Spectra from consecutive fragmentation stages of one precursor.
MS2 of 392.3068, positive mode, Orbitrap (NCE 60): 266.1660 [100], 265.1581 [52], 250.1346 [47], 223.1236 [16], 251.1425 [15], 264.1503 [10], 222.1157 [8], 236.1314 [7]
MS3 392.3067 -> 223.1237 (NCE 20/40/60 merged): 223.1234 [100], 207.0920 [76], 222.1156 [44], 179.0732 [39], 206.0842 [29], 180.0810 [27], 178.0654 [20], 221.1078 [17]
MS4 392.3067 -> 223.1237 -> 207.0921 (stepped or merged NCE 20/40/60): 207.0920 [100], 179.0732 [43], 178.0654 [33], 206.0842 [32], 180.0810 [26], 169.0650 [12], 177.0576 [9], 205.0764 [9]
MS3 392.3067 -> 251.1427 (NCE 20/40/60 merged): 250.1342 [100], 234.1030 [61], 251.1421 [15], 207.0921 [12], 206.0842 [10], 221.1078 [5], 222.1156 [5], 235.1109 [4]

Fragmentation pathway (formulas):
C26H38N3+ -(C11H23N)-> C15H15N2+ -(CH4)-> C14H11N2+
C26H38N3+ -(C10H21)-> C16H17N3+
Adduct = [M]+
Formula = C26H38N3+
Class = Quinolines and derivatives / Benzoquinolines
Smiles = c1cc(N(C)C)cc2c1cc1ccc(N(C)C)cc1[n+]2CCCCCCCCC
